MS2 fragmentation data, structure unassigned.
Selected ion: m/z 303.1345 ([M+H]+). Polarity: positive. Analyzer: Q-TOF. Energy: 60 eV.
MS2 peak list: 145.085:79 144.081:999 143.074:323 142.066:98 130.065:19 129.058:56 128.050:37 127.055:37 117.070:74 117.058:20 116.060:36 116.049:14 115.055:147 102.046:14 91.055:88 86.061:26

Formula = C16H18N2O4
Smiles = Cc1cccc2[nH]cc(CC(=O)N3CCOC(C(=O)O)C3)c12
Name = 4-[2-(4-methyl-1H-indol-3-yl)acetyl]morpholine-2-carboxylic acid
